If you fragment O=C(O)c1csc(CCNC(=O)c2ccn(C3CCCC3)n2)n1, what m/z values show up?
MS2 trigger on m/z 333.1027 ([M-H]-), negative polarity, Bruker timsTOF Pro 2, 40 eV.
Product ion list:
Low (<5%) | 203.083 204.114 [C11H14N3O-]
Mid (5-30%) | 134.036 [C6H4N3O-] 135.092 [C8H11N2-] 178.099 [C9H12N3O-]
High (>30%) | 202.098
